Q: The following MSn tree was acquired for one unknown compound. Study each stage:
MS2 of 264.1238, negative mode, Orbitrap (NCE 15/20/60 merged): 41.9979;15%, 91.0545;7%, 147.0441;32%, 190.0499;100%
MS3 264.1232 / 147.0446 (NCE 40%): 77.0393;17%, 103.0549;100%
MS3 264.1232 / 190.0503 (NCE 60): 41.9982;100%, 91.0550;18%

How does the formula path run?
C14H18NO4-, minus C5H11NO2 gives C9H7O2-
C14H18NO4-, minus C4H10O gives C10H8NO3-
- How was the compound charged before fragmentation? [M-H]-
- What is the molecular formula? C14H19NO4
- What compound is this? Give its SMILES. CC(C)(C)OC(=O)NC(Cc1ccccc1)C(=O)O
